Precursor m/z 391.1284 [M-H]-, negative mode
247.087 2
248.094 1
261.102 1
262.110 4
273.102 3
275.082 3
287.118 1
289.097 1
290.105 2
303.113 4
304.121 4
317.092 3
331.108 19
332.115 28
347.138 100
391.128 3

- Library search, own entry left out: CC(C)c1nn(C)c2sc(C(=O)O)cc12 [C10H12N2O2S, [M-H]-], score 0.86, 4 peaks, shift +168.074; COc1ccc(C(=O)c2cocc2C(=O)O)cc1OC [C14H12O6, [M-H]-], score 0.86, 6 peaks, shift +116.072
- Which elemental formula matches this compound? C22H20N2O5
- Which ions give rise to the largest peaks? 347.138 C21H19N2O3-; 332.115 C20H16N2O3-; 331.108 C20H15N2O3-; 317.092 C19H13N2O3-; 303.113 C19H15N2O2-; 273.102 C18H13N2O-
- Groups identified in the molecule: lactone, phenol, alcohol, benzene ring, pyridine
- What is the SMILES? CCc1c2c(nc3ccc(O)cc13)-c1cc3c(c(=O)n1C2)COC(=O)C3(O)CC
- What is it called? 7-Ethyl-10-hydroxycamptothecin
- MS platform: Orbitrap ID-X, MSn scans merged into one pseudo-MS2
- CE: merged NCE 15/20/30/40/60
